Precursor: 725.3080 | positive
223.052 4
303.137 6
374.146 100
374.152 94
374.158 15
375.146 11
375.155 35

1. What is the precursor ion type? [2M+Na]+
2. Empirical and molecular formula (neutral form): C20H21N3O3
3. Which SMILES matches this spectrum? COCc1cccc(NC(=O)c2cn(C)nc2-c2ccccc2OC)c1
4. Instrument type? Bruker timsTOF Pro 2
5. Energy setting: 60 eV
6. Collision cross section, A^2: 265.5
